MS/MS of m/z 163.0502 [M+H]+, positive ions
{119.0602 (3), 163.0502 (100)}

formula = C8H6N2O2
precursor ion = C8H7N2O2+
fragments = 119.0602 C7H7N2+
smiles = O=C(O)c1ccc2nc[nH]c2c1
instrument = Orbitrap ID-X
collision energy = 20% (normalized)
